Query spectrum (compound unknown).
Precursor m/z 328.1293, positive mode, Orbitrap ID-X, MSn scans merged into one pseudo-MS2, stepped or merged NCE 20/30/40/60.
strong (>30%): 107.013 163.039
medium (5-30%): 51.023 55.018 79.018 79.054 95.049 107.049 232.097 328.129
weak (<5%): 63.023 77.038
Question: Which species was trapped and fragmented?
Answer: [M+H]+
Question: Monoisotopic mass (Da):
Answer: 327.1219
Question: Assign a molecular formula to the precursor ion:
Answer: C17H18N3O4+
Question: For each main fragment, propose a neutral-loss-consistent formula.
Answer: 232.097 C13H14NO3+; 163.039 C9H7O3+; 107.049 C7H7O+; 107.013 C6H3O2+; 79.054 C6H7+; 79.018 C5H3O+; 55.018 C3H3O+; 51.023 C4H3+
Question: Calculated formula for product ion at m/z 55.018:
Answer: C3H3O+
Question: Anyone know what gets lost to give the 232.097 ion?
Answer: C4H4N2O
Question: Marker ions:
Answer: 77.038 = phenyl
Question: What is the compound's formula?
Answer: C17H17N3O4
Question: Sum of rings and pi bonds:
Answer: 11
Question: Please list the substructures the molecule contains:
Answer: amide; benzene ring; pyrrolidine
Question: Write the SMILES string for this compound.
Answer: O=C(c1cccc2c1OCCO2)N1CCC(Oc2cnccn2)C1
